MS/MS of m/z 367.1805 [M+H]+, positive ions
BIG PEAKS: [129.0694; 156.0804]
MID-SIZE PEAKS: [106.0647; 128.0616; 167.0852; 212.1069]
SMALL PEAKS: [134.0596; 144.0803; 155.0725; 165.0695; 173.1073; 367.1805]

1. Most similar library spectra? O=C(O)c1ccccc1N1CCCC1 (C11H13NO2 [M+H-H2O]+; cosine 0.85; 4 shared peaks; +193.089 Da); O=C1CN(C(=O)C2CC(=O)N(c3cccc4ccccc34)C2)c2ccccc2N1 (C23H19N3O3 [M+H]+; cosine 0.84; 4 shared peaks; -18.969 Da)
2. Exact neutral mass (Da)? 366.1732
3. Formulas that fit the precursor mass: C25H22N2O (0.0 ppm), C17H24ClFN6 (-0.8 ppm), C11H25F3N4O6 (+1.7 ppm), C20H22F4N2 (+3.6 ppm); 32 CHNOPSFCl formulas within 5 ppm
4. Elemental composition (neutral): C25H22N2O
5. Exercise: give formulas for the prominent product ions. 212.1069 C14H14NO+; 167.0852 C13H11+; 156.0804 C11H10N+; 129.0694 C10H9+; 106.0647 C7H8N+
6. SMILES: O=C(C(c1ccccc1)c1ccccc1)N1CCc2[nH]c3ccccc3c2C1
7. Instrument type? Orbitrap ID-X
8. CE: NCE 20/30/60 merged
